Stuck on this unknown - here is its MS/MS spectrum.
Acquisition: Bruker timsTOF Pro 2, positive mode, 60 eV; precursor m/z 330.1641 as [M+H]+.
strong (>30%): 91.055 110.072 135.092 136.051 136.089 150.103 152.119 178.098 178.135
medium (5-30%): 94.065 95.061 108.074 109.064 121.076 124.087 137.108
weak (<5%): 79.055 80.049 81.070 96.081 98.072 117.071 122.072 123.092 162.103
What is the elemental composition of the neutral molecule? C18H23N3OS
In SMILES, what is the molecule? CC(SCc1ccccc1)C(=O)Nc1c2c(nn1C)CCCC2
